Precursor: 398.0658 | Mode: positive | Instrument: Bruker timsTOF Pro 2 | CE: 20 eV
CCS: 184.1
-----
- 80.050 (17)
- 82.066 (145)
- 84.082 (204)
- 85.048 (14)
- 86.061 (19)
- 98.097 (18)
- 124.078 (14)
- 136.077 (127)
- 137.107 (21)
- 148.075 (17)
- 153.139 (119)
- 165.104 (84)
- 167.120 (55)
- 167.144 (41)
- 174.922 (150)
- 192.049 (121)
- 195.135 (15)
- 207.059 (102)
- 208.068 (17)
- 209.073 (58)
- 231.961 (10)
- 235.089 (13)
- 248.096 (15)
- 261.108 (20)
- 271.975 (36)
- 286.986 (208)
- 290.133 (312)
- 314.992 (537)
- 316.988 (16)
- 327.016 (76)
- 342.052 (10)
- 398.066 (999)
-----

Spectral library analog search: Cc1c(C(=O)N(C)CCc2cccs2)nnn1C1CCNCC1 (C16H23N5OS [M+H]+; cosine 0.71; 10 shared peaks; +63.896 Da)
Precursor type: [M+H]+
Neutral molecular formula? C15H20BrN5OS
Parent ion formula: C15H21BrN5OS+
Peak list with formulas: 314.992 C10H12BrN4OS+, 174.922 C5H4BrS+, 84.082 C5H10N+, 82.066 C5H8N+
Molecular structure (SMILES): Cc1c(C(=O)N(C)Cc2csc(Br)c2)nnn1C1CCNCC1
Which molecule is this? N-[(5-bromothiophen-3-yl)methyl]-N,5-dimethyl-1-(piperidin-4-yl)-1H-1,2,3-triazole-4-carboxamide
